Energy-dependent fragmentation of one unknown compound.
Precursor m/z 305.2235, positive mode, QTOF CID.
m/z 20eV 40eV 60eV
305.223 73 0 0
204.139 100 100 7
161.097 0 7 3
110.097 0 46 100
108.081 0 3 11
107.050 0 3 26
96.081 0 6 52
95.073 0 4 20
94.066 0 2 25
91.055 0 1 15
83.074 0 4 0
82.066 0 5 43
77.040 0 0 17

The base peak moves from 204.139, C13H18NO+, at the lowest energy to 110.097, C7H12N+, at the highest.
adduct	[M+H]+
fragments	204.139 C13H18NO+, 110.097 C7H12N+, 108.081 C7H10N+, 107.050 C7H7O+, 96.081 C6H10N+, 95.073 C6H9N+, 94.066 C6H8N+, 91.055 C7H7+
formula	C18H28N2O2
smiles	CC(C)NC(=O)CCN1CCC(COc2ccccc2)CC1
